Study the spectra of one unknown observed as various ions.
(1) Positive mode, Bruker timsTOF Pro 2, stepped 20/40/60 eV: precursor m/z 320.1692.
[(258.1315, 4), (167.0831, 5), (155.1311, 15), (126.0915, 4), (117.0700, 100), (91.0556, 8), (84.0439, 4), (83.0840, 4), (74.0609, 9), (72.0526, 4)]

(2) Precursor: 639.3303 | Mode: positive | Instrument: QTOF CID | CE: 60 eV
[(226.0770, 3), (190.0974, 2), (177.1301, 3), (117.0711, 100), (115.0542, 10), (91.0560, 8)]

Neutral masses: 319.1619 from 320.1692 as [M+H]+; 319.1615 from 639.3303 as [2M+H]+.
Best-fit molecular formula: C18H25NO2S. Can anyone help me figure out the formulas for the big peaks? from the [2M+H]+ precursor, 117.0711 C9H9+, 115.0542 C9H7+, 91.0560 C4H11S+. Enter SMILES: CC(C(=O)NC1CCCCC1)S(=O)CC=Cc1ccccc1.
